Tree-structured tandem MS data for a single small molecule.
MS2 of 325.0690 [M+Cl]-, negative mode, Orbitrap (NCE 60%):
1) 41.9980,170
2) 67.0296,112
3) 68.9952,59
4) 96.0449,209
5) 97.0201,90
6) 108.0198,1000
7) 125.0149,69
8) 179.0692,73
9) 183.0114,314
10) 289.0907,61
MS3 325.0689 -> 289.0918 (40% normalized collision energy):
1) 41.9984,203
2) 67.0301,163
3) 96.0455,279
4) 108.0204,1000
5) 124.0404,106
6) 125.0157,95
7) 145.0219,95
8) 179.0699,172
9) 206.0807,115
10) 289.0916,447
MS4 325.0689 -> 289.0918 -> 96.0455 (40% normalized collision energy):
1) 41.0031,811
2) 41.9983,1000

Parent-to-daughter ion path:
C11H13ClF3N4O2- -(ClH)-> C11H12F3N4O2- -(C6H6F3N3O)-> C5H6NO-
Empirical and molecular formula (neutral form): C11H13F3N4O2. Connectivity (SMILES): O=C1CCCC(C(=O)Nc2cnn(CC(F)(F)F)c2)N1.
